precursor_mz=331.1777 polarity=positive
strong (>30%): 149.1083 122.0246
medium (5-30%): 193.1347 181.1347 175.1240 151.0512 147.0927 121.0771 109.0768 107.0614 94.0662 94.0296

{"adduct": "[M+H-H2O]+", "candidate_formulas": "C15H29N2O5P (-1.2 ppm), C17H30ClFN2S (+2.2 ppm), C17H24N4O4 (+3.5 ppm), C10H21FN10O3 (+8.0 ppm), C15H24N8S (-10.0 ppm); 40 CHNOPSFCl formulas within 10 ppm", "formula": "C17H24N4O4", "precursor_ion": "C17H23N4O3+", "smiles": "Cn1ncc(C(=O)O)c1C(=O)N1CCCC(C(=O)N2CCCCC2)C1", "instrument": "Bruker timsTOF Pro 2", "collision_energy": "40 eV", "ccs": "179.7"}
